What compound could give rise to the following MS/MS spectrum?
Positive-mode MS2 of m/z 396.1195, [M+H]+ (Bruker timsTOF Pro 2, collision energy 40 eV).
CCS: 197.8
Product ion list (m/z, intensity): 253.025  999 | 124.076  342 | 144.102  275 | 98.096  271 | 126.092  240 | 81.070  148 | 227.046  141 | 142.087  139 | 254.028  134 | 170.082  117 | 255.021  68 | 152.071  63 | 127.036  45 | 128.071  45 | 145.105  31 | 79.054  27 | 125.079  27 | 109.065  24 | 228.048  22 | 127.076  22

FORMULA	C18H19F2N3O3S
SMILES	CC1CN(C(=O)Nc2ncc(Cc3ccc(F)c(F)c3)s2)CCC1C(=O)O
